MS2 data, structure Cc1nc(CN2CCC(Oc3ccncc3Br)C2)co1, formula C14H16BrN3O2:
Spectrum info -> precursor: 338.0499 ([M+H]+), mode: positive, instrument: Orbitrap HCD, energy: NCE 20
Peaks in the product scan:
165.102 (100)
96.044 (13)
70.065 (5)
68.049 (3)
